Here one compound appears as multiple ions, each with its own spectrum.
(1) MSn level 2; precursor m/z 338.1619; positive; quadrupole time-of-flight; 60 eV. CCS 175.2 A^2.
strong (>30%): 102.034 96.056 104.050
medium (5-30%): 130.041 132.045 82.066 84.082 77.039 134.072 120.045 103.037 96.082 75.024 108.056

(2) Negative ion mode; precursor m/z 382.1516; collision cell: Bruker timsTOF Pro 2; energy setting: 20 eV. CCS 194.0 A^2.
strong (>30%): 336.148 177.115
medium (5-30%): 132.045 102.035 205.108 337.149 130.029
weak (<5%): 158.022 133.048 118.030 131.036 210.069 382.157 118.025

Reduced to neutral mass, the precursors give 337.1546 from 338.1619 as [M+H]+; 337.1534 from 382.1516 as [M+HCOO]-.
Top-ranked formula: C18H19N5O2
Product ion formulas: from the [M+HCOO]- precursor, 336.148 C18H18N5O2-; 205.108 C10H13N4O-; 177.115 C9H13N4-; 132.045 C8H6NO-; 102.035 C7H4N-
What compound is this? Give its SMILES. N#Cc1ccc(OCC(=O)N2CCC(Nc3cccnn3)CC2)cc1
